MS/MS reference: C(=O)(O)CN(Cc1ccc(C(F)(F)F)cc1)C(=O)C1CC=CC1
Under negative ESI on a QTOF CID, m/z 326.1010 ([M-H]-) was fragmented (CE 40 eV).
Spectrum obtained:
strong (>30%): 159.0432
medium (5-30%): 109.0665 145.0271 168.0631 194.0427 232.0601
weak (<5%): 214.0488 267.0876
Ion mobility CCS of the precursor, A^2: 176.6
